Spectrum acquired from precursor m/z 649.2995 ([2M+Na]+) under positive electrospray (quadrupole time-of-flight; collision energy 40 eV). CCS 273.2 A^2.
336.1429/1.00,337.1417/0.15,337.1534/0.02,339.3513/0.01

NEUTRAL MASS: 313.1539
FORMULA: C16H19N5O2
FRAGMENTS: 336.1429 C16H19N5NaO2+
RDBE: 10
